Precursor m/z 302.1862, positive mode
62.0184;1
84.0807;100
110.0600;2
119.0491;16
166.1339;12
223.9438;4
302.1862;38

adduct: [M+H]+
neutral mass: 301.1790
formula: C17H23N3O2
fragments: 166.1339 C9H16N3+; 119.0491 C8H7O+; 84.0807 C5H10N+
class: Benzenoids > Benzene and substituted derivatives > Toluenes
groups: amide; tertiary amine; benzene ring; pyrrolidine
smiles: Cc1ccc(C(=O)N2CCN(C(=O)CN3CCCC3)C2)cc1
instrument: Orbitrap ID-X
collision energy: NCE 20%
